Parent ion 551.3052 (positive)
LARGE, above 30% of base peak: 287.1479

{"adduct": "[2M+Na]+", "formula": "C13H20N4O2", "precursor_ion": "C26H40N8NaO4+", "instrument": "Bruker timsTOF Pro 2", "collision_energy": "20 eV", "ccs": "231.6"}
